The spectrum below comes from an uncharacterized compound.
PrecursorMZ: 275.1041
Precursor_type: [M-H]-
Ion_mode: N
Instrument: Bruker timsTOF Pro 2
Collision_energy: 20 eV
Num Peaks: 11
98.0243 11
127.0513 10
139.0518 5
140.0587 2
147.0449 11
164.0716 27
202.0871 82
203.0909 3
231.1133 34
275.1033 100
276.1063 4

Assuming [M-H]-, subtracting the adduct gives 275.1041 + 1.0073 = 276.1114 Da for the neutral.
Tolerance 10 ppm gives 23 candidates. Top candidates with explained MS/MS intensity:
C6H18ClFN6O3 +0.3 ppm, 79%
C14H16N2O4 +1.3 ppm, 96%
C9H17ClN6O2 +4.4 ppm, 91%
C8H17N6O3P +5.1 ppm, 96%
Rather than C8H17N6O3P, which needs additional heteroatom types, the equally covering C14H16N2O4 is selected (+1.3 ppm, RDBE 8).
Sub-formulas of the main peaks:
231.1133 C13H15N2O2-, loss of carbon dioxide (CO2)
202.0871 C12H12NO2-, loss of C2H3NO2
164.0716 C9H10NO2-, loss of C5H5NO2
147.0449 C9H7O2-, loss of C5H8N2O2
98.0243 C4H4NO2-, loss of C10H11NO2
Substructures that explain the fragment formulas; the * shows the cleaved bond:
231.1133 *C(Cc1ccccc1)NC(=O)C1CNC(=O)C1
164.0716 *NC(Cc1ccccc1)C(=O)O
147.0449 *C(Cc1ccccc1)C(=O)O
Compound: O=C1CC(C(=O)NC(Cc2ccccc2)C(=O)O)CN1; Formula: C14H16N2O4
